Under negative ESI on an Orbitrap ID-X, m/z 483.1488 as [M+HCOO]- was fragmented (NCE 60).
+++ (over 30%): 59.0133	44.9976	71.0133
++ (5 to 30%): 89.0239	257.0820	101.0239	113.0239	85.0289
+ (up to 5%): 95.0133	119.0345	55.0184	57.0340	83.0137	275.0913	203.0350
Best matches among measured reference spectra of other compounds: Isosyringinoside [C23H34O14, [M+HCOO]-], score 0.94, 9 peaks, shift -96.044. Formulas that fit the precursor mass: C23H20F2N4O3 (+0.6 ppm), C16H26F4O9 (-1.6 ppm), C14H26ClF3N4O6 (+3.0 ppm), C21H26O10 (-4.6 ppm); 124 CHNOPSFCl formulas within 5 ppm. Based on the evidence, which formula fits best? C21H26O10. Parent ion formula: C22H27O12-. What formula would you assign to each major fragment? 257.0820 C15H13O4-, 113.0239 C5H5O3-, 101.0239 C4H5O3-, 89.0239 C3H5O3-, 85.0289 C4H5O2-, 71.0133 C3H3O2-, 59.0133 C2H3O2-, 44.9976 CHO2-. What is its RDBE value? 9. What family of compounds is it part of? Benzopyrans. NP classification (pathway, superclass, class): Polyketides > Chromanes > Chromones. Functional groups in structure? phenol; alcohol; glycoside; benzene ring. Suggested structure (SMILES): Cc1cc(=O)c2c(O)c3c(cc2o1)OC(C)(C)C(OC1OC(CO)C(O)C(O)C1O)C3. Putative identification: sec-o-Glucosylhamaudol. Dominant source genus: Saposhnikovia.
